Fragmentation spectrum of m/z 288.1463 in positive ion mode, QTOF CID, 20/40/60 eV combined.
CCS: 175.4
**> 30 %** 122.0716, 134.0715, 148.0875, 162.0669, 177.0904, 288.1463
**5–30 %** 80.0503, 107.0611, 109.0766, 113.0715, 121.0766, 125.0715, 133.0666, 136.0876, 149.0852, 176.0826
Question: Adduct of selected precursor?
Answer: [M+H]+
Question: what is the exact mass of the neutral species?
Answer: 287.1382
Question: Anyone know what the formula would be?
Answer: C14H17N5O2
Question: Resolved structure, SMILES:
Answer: n1cc(-c2cc(COc3cnn(CC)c3)on2)c(C)n1C
